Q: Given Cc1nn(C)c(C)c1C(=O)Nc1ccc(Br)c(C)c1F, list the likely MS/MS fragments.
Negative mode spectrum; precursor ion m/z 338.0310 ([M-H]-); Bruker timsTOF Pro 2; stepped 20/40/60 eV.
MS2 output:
strong (>30%): 78.9192 [Br-] 318.0232 [C14H13BrN3O-]
medium (5-30%): 165.0208 338.0296 [C14H14BrFN3O-]
weak (<5%): 277.0015
